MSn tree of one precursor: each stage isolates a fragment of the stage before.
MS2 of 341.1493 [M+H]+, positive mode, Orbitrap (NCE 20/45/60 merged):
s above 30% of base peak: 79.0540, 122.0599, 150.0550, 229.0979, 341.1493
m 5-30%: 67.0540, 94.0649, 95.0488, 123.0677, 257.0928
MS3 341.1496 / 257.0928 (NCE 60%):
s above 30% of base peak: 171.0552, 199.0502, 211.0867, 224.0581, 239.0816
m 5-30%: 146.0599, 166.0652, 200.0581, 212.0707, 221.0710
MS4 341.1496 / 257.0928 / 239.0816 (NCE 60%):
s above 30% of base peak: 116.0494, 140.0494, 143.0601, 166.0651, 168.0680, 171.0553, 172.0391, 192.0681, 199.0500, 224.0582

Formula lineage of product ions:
C19H21N2O4+, minus C5H8O gives C14H13N2O3+, minus H2O gives C14H11N2O2+
Question: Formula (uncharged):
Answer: C19H20N2O4
Question: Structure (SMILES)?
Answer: CCc1cc(C(=O)Nc2ccc3c(c2)OC2(CCCC2)O3)cc(=O)[nH]1
